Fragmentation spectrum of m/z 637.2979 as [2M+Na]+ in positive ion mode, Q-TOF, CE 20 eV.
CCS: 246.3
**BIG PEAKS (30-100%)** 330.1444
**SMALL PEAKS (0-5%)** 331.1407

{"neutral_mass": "307.1532", "formula": "C15H21N3O4"}
